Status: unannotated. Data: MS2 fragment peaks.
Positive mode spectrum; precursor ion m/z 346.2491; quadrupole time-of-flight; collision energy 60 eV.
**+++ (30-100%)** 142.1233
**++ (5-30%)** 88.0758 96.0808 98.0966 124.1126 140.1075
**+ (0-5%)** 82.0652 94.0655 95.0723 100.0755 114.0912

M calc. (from [M+H]+): 346.2491 - 1.0073 = 345.2418 Da
There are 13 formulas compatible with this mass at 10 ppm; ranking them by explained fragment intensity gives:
C20H31N3O2 +0.6 ppm, 96%
C17H32FN3O3 -2.7 ppm, 96%
C18H36NO3P -4.2 ppm, 96%
C13H28FN9O +5.0 ppm, 96%
Tied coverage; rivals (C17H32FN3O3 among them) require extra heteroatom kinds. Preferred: C20H31N3O2, +0.6 ppm, RDBE 7.
Product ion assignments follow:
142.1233 C8H16NO+, loss of C12H16N2O
140.1075 C8H14NO+, loss of C12H18N2O
124.1126 C8H14N+, loss of C12H18N2O2
98.0966 C6H12N+, loss of C14H20N2O2
88.0758 C4H10NO+, loss of C16H22N2O
Cleaved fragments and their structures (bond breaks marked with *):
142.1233 *CC1CCN(CCO)CC1
140.1075 *CC1CCN(CCO)CC1
124.1126 *CCN1CCC(C*)CC1
Hence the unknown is CC(NCC1CCN(CCO)CC1)C(=O)N1CCc2ccccc2C1, corresponding to C20H31N3O2.
